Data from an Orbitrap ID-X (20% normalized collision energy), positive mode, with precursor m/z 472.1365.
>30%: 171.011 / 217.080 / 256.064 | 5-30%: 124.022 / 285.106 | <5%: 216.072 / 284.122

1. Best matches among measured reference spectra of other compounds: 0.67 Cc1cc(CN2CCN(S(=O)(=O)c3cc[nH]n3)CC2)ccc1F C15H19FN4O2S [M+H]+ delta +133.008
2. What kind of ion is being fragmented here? [M+H]+
3. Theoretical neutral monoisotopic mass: 471.1286
4. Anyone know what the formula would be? C23H25N3O4S2
5. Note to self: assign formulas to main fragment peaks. 285.106 C16H17N2OS+; 256.064 C11H14NO4S+; 217.080 C12H13N2S+; 171.011 C7H7O3S+; 124.022 C6H6NS+
6. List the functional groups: amide, methoxy, aniline nitrogen, sulfonamide, benzene ring
7. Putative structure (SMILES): COc1ccc(S(=O)(=O)NCCCC(=O)Nc2ccc(Sc3ccc(N)cc3)cc2)cc1
8. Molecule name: BI-6C9
